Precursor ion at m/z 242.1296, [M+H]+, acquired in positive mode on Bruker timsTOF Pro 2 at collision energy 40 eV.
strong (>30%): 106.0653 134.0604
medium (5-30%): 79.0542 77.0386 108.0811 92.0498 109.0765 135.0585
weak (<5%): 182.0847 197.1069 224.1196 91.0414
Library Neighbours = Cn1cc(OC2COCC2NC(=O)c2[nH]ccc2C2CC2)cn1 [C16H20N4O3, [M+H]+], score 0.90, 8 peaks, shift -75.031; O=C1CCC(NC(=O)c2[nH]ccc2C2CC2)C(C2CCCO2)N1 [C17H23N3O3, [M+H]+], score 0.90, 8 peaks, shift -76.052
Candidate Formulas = C11H16FN3O2 (-1.4 ppm), C14H15N3O (+3.4 ppm), C8H17F2N3O3 (-6.1 ppm); 11 CHNOPSFCl formulas within 10 ppm
Formula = C14H15N3O
Fragments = 134.0604 C8H8NO+, 109.0765 C6H9N2+, 108.0811 C7H10N+, 106.0653 C7H8N+, 92.0498 C6H6N+, 77.0386 C6H5+
Name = 2,6-dimethyl-N-(5-methylpyridin-2-yl)pyridine-3-carboxamide
Smiles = c1cc(NC(=O)c2ccc(C)nc2C)ncc1C
